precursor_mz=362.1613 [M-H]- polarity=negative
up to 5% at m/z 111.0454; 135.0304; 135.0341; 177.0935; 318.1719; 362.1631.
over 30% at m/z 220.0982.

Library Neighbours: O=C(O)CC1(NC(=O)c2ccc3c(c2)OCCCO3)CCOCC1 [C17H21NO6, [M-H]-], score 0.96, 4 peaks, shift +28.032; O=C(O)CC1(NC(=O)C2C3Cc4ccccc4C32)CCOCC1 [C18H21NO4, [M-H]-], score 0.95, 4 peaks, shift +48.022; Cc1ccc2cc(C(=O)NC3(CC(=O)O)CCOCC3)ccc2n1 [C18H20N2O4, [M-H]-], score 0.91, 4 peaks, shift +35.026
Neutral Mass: 363.1682
Formula: C19H25NO6
Fragments: 220.0982 C12H14NO3-
Smiles: O=C(O)CC1(NC(=O)c2ccc(OCC3CCCO3)cc2)CCOCC1
Name: 2-(4-{4-[(oxolan-2-yl)methoxy]benzamido}oxan-4-yl)acetic acid
Instrument: Bruker timsTOF Pro 2
Collision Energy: 40 eV
Ccs: 201.2
